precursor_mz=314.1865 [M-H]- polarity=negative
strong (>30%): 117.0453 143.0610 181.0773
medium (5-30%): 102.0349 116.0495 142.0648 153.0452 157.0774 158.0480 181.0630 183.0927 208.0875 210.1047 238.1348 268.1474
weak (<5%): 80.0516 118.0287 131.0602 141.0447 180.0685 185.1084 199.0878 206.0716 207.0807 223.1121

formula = C18H25N3O2
smiles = CCOC1CC(CNc2ccc(C#N)cc2)(N2CCOCC2)C1
name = 4-({[3-ethoxy-1-(morpholin-4-yl)cyclobutyl]methyl}amino)benzonitrile
instrument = Bruker timsTOF Pro 2
collision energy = 40 eV
ccs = 186.0
